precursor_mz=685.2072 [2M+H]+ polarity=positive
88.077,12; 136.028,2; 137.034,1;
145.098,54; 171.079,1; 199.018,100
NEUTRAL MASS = 342.0998
FORMULA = C13H18N4O5S
FRAGMENTS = 145.098 C6H13N2O2+; 88.077 C4H10NO+
SMILES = CS(=O)(=O)c1ccc(NC(=O)NCC(=O)N2CCOCC2)cn1
NAME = 3-(6-methanesulfonylpyridin-3-yl)-1-[2-(morpholin-4-yl)-2-oxoethyl]urea
INSTRUMENT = Bruker timsTOF Pro 2
COLLISION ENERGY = 60 eV
CCS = 249.5
